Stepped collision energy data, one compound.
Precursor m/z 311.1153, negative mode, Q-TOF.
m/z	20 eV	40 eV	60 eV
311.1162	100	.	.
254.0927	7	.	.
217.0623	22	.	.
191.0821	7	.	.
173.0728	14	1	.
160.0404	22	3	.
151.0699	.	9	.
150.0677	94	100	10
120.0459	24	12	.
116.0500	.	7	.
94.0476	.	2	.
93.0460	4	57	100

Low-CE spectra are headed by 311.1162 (C16H15N4O3-); high-CE spectra are headed by 93.0460 (C5H5N2-).
1. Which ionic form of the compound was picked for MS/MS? [M-H]-
2. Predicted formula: C16H16N4O3
3. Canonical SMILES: O=C(CNC(=O)c1ccccc1)NCC(=O)Nc1cccnc1
4. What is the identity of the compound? 2-(phenylformamido)-N-{[(pyridin-3-yl)carbamoyl]methyl}acetamide
